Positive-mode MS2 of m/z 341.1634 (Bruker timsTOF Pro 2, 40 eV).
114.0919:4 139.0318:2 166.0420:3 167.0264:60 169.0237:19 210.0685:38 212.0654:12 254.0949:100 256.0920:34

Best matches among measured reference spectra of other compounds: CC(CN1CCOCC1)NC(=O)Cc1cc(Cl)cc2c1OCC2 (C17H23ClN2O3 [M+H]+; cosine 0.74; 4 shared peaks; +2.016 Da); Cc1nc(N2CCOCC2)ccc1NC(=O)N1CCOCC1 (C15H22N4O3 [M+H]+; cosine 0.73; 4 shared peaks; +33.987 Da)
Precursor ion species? [M+H]+
Deduce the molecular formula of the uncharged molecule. C17H25ClN2O3
Write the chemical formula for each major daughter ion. 254.0949 C13H17ClNO2+; 210.0685 C11H13ClNO+; 167.0264 C9H8ClO+; 114.0919 C6H12NO+
Translate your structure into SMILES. Cc1cc(Cl)c(C(=O)N(CCO)CCN2CCOCC2)cc1C
